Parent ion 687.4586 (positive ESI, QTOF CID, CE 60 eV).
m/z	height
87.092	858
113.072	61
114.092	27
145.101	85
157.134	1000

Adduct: [2M+H]+
Formula: C20H29N3O2
Groups: amide; urea; benzene ring; piperazine
Smiles: c1ccc(C2(C)CC(NC(=O)N3CCN(C(=O)C(C)C)CC3)C2)cc1
